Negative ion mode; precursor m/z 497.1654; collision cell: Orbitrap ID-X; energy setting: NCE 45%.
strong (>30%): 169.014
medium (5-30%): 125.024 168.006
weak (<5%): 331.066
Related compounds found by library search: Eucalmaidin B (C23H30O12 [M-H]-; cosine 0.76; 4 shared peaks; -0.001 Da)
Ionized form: [M-H]-
Which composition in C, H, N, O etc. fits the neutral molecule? C23H30O12
Telltale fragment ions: 169.014 = gallate
Name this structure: cypellocarpin A
Write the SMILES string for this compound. CC(C)(O)C1CC=C(C(=O)OCC2OC(Oc3cc(C(=O)O)cc(O)c3O)C(O)C(O)C2O)CC1
